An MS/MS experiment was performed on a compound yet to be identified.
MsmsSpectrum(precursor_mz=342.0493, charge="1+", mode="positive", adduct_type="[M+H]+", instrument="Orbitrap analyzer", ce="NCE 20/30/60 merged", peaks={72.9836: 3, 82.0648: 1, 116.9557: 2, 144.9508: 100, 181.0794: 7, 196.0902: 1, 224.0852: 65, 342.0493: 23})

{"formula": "C14H16ClN3OS2", "smiles": "CCc1nnc(C2CCN(C(=O)c3ccc(Cl)s3)CC2)s1"}
